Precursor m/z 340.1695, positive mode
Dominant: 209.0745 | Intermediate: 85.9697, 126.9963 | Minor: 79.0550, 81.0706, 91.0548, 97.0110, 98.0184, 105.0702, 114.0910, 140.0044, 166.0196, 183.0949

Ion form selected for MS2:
[M+H]+
Formula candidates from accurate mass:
C16H25N3O3S (+1.7 ppm), C19H21F4N (+3.6 ppm), C17H18FN7 (+4.3 ppm); 41 CHNOPSFCl formulas within 10 ppm
Neutral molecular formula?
C16H25N3O3S
Which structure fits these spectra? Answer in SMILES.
CC(O)C1CN(C(=O)Nc2ncc(C3CCCCC3)s2)CCO1
Which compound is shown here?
N-(5-cyclohexyl-1,3-thiazol-2-yl)-2-(1-hydroxyethyl)morpholine-4-carboxamide
Which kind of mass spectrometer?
Bruker timsTOF Pro 2
Which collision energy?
60 eV
CCS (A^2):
253.1
